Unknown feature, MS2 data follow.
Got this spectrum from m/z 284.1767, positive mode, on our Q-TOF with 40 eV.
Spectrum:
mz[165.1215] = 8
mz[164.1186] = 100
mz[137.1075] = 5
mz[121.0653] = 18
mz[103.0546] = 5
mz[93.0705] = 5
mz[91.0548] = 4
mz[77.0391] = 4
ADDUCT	[M+H]+
FORMULA	C17H21N3O
SMILES	CC(Nc1ncnc2c1CCCCC2)c1cccc(O)c1
